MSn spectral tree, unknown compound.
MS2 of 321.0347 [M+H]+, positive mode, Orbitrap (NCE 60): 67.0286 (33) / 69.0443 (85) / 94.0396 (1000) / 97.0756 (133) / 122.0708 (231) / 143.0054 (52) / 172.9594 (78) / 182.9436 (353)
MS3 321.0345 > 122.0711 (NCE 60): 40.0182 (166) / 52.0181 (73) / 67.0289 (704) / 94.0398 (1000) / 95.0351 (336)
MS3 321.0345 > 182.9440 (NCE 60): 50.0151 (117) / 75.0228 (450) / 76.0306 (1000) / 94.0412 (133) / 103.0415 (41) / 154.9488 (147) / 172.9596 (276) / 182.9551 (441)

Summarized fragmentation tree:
C13H14BrN4O+ -(C7H6BrNO)-> C6H8N3+
C13H14BrN4O+ -(C6H10N4)-> C7H4BrO+
formula: C13H13BrN4O
smiles: C(=NNC(=O)c1ccc(Br)cc1)c1cnn(CC)c1
